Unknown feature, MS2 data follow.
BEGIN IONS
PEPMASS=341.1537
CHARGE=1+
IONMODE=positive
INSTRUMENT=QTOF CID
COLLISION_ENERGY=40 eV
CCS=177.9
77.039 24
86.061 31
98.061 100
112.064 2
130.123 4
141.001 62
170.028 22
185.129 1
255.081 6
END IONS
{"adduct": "[M+H]+", "formula": "C16H24N2O4S", "smiles": "CCC1(C)COCCN1C(=O)CCNS(=O)(=O)c1ccccc1"}
